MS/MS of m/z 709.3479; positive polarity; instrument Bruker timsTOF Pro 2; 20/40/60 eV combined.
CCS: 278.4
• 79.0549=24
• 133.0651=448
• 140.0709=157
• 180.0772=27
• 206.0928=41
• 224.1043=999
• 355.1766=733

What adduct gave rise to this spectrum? [2M+H]+
Which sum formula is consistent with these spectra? C19H22N4O3
Fragment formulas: 355.1766 C19H23N4O3+, 206.0928 C10H12N3O2+, 133.0651 C9H9O+
functional_groups: amide; lactam; benzene ring
Structure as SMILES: Cc1ccc(C)c(C(=O)N2CC(N3CC(c4nc(C)no4)CC3=O)C2)c1
